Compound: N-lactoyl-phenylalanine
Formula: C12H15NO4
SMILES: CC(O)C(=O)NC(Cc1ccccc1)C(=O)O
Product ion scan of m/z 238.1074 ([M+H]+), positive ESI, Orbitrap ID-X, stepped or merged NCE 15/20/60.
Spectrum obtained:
strong (>30%): 120.0804 [C8H10N+] 192.1017 [C11H14NO2+]
medium (5-30%): 45.0333 [C2H5O+] 93.0695 [C7H9+] 103.0538 [C8H7+] 166.0861 [C9H12NO2+]
weak (<5%): 91.0538 [C7H7+] 238.1074 [C12H16NO4+]
